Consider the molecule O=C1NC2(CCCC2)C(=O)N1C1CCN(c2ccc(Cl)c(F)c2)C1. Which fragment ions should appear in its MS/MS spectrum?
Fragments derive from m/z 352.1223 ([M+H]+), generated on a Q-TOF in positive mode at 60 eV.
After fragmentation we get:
- {156.0016, 1000} = C7H4ClFN+
- {128.9905, 619} = C6H3ClF+
- {162.0715, 488} = C10H9FN+
- {158.0171, 427} = C7H6ClFN+
- {148.0561, 425} = C9H7FN+
- {135.0483, 417} = C8H6FN+
- {198.0484, 394} = C10H10ClFN+
- {163.0789, 332} = C10H10FN+
- {84.0809, 321} = C5H10N+
- {161.0639, 281} = C10H8FN+
- {196.0330, 278} = C10H8ClFN+
- {122.0403, 256} = C7H5FN+
- {157.0005, 208}
- {123.0477, 118} = C7H6FN+
- {67.0545, 98} = C5H7+
CCS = 182.5
